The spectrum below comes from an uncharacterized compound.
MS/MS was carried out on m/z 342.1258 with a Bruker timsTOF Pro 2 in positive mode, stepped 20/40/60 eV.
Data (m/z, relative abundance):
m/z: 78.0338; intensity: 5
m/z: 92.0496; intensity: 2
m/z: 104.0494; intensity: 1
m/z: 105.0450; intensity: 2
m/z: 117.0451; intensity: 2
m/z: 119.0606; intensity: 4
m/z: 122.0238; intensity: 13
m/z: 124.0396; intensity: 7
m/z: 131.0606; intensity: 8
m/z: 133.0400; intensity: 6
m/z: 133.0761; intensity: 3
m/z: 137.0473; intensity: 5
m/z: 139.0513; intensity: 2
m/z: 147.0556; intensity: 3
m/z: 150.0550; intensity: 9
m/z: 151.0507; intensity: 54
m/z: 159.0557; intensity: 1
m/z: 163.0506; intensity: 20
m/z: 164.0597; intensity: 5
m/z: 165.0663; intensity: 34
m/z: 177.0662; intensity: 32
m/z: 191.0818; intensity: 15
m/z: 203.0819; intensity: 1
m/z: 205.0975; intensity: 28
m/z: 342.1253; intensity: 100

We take [M+H]+, so the intact neutral weighs 342.1258 - 1.0073 = 341.1185 Da.
formula_candidates=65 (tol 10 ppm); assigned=C18H16FN3O3; error=+2.8 ppm; rdbe=12
Assign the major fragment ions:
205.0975 C11H13N2O2+, loss of C7H4FNO
177.0662 C9H9N2O2+, loss of C9H8FNO
165.0663 C8H9N2O2+, loss of C10H8FNO
163.0506 C8H7N2O2+, loss of C10H10FNO
151.0507 C7H7N2O2+, loss of C11H10FNO
Matched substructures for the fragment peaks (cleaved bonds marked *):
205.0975 *C1CCN(c2ccc(C(=O)O)cn2)CC1
Formula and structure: C18H16FN3O3; N#Cc1ccc(OC2CCN(c3ccc(C(=O)O)cn3)CC2)c(F)c1
